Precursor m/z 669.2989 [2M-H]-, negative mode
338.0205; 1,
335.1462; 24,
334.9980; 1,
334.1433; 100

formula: C21H21NO3
fragments: 334.1433 C21H20NO3-
instrument: Bruker timsTOF Pro 2
collision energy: 20 eV
ccs: 258.2
